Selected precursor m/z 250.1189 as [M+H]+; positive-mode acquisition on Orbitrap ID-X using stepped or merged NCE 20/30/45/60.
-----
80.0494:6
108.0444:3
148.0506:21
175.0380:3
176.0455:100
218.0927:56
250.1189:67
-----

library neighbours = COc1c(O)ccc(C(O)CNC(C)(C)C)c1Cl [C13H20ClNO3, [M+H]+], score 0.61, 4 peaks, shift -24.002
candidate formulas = C12H15N3O3 (+1.1 ppm), C10H17F2N3S (+2.0 ppm), C9H16FN3O4 (-3.5 ppm), C7H16ClN7O (+4.6 ppm)
formula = C12H15N3O3
class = 2-benzimidazolylcarbamic acid esters
smiles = CCCOc1ccc2nc(NC(=O)OC)[nH]c2c1
name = Oxibendazole
